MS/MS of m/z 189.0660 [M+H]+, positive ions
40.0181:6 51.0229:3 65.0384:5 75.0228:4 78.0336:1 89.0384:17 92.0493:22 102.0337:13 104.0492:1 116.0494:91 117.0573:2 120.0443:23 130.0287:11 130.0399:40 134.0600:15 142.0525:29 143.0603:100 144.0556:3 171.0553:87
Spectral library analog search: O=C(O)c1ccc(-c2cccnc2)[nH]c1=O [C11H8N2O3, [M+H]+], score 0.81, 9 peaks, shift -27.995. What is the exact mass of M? 188.0586. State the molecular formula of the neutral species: C10H8N2O2. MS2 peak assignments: 171.0553 C10H7N2O+; 143.0603 C9H7N2+; 142.0525 C9H6N2+. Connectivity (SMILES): O=C(O)c1ccccc1-c1ncc[nH]1. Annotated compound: 2-(1H-imidazol-2-yl)benzoic acid. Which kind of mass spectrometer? Orbitrap ID-X. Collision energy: 60% (normalized).
